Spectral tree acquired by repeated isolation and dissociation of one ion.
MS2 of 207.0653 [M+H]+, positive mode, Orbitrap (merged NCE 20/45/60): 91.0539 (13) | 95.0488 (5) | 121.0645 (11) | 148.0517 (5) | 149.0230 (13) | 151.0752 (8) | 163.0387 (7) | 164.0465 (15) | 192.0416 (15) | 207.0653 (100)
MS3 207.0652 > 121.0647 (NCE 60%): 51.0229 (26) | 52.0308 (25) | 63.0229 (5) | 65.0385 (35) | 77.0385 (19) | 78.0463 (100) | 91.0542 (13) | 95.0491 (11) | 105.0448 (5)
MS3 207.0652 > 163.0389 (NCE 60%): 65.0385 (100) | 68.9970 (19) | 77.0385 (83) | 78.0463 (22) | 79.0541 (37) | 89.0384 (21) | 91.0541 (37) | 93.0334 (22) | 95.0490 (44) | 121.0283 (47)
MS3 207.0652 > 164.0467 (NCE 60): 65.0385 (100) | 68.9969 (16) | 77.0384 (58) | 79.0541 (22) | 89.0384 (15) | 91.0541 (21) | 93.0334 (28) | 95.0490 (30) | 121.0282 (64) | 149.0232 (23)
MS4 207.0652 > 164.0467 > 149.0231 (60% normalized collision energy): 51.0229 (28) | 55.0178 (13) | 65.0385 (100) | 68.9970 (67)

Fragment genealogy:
C11H11O4+ -(C2H4O)-> C9H7O3+
C11H11O4+ -(C2H3O)-> C9H8O3+ -(CH3)-> C8H5O3+
Formula: C11H10O4
Np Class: Shikimates and Phenylpropanoids / Coumarins
Name: citropten
Smiles: COc1cc(OC)c2ccc(=O)oc2c1
Reported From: Citrus medica, Toddalia asiatica, among others
